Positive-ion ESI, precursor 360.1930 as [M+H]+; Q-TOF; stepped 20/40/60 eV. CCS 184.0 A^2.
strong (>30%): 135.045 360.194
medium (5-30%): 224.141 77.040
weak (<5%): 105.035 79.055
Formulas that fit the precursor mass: C13H27F2N3O6 (-3.0 ppm), C19H25N3O4 (+3.4 ppm), C11H30ClN7O2S (-3.6 ppm), C10H24F3N9S (+8.3 ppm), C13H30FN3O5S (-9.2 ppm); 50 CHNOPSFCl formulas within 10 ppm
MolecularFormula: C19H25N3O4
Output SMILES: C1CN(CC(O)COCc2ccc3c(c2)OCO3)CCC1c1c[nH]cn1
